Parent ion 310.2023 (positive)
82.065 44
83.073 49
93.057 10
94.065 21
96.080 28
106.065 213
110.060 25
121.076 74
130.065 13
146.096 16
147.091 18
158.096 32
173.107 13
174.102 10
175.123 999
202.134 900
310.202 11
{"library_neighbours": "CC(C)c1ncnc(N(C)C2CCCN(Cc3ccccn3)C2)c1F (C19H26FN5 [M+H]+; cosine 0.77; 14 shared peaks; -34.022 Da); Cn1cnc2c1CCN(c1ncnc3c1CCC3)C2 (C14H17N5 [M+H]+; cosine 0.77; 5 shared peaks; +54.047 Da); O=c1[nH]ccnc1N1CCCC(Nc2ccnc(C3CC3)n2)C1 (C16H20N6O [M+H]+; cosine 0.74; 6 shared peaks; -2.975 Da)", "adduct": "[M+H]+", "neutral_mass": "309.1953", "candidate_formulas": "C14H28FNO5 (-0.4 ppm), C18H23N5 (-1.0 ppm), C10H27N7O2S (+1.1 ppm), C15H32FNS2 (-3.2 ppm), C15H29F2NOS (+4.0 ppm); 7 CHNOPSFCl formulas within 5 ppm", "formula": "C18H23N5", "smiles": "c1ccc(CN2CCCC(Nc3ncnc4c3CCC4)C2)nc1", "name": "N-{5H,6H,7H-CYCLOPENTA[D]PYRIMIDIN-4-YL}-1-[(PYRIDIN-2-YL)METHYL]PIPERIDIN-3-AMINE", "instrument": "Orbitrap ID-X", "collision_energy": "NCE 45"}
